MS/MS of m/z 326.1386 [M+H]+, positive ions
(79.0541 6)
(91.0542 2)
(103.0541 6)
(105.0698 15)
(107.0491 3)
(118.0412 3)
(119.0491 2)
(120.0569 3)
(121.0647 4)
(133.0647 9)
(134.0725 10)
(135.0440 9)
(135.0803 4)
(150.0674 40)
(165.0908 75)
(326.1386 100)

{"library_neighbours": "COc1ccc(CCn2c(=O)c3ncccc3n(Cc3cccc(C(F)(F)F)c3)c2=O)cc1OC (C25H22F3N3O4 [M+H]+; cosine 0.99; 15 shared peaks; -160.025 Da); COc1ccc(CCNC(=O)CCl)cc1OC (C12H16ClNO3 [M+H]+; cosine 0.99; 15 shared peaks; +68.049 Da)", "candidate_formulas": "C19H19NO4 (-0.3 ppm), C20H20FNS (+3.9 ppm), C20H15N5 (-4.4 ppm); 23 CHNOPSFCl formulas within 5 ppm", "formula": "C19H19NO4", "precursor_ion": "C19H20NO4+", "smiles": "COc1ccc(CCNc2cc(=O)oc3ccccc23)cc1OC", "instrument": "Orbitrap ID-X", "collision_energy": "stepped or merged NCE 20/45/60"}
